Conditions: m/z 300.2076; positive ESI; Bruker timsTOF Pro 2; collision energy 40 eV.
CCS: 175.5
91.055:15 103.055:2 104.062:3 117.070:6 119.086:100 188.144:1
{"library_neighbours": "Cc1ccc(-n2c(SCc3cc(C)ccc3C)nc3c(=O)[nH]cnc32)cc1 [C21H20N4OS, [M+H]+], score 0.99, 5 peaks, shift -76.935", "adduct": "[M+H]+", "formula": "C18H25N3O", "smiles": "c1(CN(Cc2ccc(CC)cc2)C2CC2)nnc(C(C)C)o1"}
